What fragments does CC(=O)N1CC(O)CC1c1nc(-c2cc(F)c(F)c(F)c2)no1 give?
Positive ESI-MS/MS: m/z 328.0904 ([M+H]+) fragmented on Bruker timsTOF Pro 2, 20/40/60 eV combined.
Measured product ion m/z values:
328.091 19 C14H13F3N3O3+
286.080 16 C12H11F3N3O2+
128.071 28 C6H10NO2+
86.060 100 C4H8NO+
68.050 20 C4H6N+
Collision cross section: 168.5
